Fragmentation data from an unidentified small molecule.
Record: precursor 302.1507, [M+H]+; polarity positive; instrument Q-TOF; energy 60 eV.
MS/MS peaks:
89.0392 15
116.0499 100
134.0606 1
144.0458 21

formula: C16H19N3O3
smiles: O=C(NCCC(=O)N1CCOCC1)c1cccc2[nH]ccc12
